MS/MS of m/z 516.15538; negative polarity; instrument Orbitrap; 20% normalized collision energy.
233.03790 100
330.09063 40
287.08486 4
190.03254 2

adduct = [M-H]-
candidate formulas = C32H24FN3OS (+0.5 ppm), C23H27N5O7S (-0.9 ppm), C30H26F2NO3P (+1.6 ppm), C19H34F2N3O5PS2 (-3.7 ppm), C21H32N3O8PS (-4.1 ppm); 211 CHNOPSFCl formulas within 5 ppm
formula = C23H27N5O7S
class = Carboxylic acids and derivatives / Amino acids, peptides, and analogues
name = piperacillin
smiles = CCN1CCN(C(=O)NC(C(=O)NC2C(=O)N3C2SC(C)(C)C3C(=O)O)c2ccccc2)C(=O)C1=O
